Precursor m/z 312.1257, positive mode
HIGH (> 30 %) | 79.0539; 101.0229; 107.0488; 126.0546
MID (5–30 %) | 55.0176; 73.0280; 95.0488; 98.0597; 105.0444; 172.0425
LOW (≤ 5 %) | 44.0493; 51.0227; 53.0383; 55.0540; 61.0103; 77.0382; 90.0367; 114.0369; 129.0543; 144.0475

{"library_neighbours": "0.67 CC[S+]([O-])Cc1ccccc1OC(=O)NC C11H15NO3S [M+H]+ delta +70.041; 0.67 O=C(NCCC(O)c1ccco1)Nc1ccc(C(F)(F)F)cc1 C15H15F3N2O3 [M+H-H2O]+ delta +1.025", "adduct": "[M+H]+", "neutral_mass": "311.1191", "formula": "C15H21NO4S", "fragments": "172.0425 C7H10NO2S+, 126.0546 C6H8NO2+, 107.0488 C7H7O+, 101.0229 C4H5O3+, 95.0488 C6H7O+, 79.0539 C6H7+, 73.0280 C3H5O2+, 55.0176 C3H3O+", "rdbe": "6", "groups": "ester, amide, thioether, furan", "smiles": "CCOC(=O)CCC(=O)N1CCSC(c2ccco2)CC1", "instrument": "Orbitrap ID-X", "collision_energy": "NCE 60"}
